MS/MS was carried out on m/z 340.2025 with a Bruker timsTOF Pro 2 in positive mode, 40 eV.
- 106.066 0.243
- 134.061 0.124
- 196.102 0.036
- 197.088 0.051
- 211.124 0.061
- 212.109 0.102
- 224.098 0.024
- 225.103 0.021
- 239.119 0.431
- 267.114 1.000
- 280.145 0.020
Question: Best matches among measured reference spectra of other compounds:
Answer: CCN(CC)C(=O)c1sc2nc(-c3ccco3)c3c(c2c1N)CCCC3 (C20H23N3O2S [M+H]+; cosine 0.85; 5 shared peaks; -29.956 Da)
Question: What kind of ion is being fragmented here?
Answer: [M+H]+
Question: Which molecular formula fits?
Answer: C20H25N3O2
Question: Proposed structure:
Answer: Cc1ccc(CC(=O)Nc2ccc(C)c(C(=O)N(C)C(C)C)c2)cn1
